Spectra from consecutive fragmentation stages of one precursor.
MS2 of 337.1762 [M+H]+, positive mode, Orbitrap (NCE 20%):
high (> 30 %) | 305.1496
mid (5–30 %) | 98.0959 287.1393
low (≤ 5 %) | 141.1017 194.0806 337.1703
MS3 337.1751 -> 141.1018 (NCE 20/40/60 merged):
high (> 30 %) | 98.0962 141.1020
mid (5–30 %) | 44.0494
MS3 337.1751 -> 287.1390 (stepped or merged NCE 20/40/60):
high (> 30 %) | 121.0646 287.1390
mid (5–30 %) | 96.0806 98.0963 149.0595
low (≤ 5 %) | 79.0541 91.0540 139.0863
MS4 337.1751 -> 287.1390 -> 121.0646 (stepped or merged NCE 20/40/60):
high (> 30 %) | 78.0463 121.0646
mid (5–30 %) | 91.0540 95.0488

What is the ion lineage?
C17H25N2O5+ -(C10H12O4)-> C7H13N2O+
C17H25N2O5+ -(CH6O2)-> C16H19N2O3+ -(C8H10N2O2)-> C8H9O+
{"formula": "C17H24N2O5", "smiles": "COC(=O)N1CCC(CNC(=O)COc2cccc(OC)c2)CC1"}
